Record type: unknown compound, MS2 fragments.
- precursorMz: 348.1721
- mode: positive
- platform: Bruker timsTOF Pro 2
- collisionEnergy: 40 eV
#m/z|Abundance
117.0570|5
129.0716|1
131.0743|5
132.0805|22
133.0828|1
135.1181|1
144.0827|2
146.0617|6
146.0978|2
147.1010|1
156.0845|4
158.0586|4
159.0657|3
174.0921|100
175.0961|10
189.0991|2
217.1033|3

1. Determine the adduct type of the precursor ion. [M+H]+
2. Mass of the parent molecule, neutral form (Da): 347.1634
3. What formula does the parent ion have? C21H22N3O2+
4. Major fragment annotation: 174.0921 C11H12NO+; 146.0617 C9H8NO+; 132.0805 C9H10N+; 131.0743 C9H9N+; 117.0570 C8H7N+
5. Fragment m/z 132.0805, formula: C9H10N+
6. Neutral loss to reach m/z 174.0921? C10H10N2O
7. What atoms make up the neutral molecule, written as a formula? C21H21N3O2
8. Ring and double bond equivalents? 13
9. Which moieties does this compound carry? amide; lactam; benzene ring; indole
10. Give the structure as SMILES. c1cccc2c1cc(C(=O)NC(C)c1ccc3c(c1)CCC(=O)N3)n2C
